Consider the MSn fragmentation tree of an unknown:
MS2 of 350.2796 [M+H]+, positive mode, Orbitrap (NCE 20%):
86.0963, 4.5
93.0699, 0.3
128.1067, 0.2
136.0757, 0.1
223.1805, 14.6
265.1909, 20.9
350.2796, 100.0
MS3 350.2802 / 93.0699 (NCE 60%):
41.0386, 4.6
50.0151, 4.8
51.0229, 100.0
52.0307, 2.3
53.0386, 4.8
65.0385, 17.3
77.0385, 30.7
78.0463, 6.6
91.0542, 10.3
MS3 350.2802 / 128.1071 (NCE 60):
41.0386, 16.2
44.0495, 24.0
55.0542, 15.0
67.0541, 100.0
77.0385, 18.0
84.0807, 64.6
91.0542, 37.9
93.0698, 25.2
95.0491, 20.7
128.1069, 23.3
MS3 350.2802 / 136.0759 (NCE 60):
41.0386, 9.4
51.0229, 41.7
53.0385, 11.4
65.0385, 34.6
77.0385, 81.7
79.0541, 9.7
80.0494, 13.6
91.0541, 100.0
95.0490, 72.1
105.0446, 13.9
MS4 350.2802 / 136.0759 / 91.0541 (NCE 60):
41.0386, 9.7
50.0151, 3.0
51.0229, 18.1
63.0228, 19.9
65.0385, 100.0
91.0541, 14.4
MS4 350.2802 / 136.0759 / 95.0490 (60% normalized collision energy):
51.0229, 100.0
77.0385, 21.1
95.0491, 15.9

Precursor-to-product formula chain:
C20H36N3O2+, minus C13H27N3O2 gives C7H9+
C20H36N3O2+, minus C13H22N2O gives C7H14NO+
C20H36N3O2+, minus C12H26N2O gives C8H10NO+, minus CH3NO gives C7H7+
C20H36N3O2+, minus C12H26N2O gives C8H10NO+, minus C2H3N gives C6H7O+
{"formula": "C20H35N3O2", "smiles": "O=C(NCC1(N2CCCCC2)CCCCC1)N1C2CCC1CC(O)C2"}
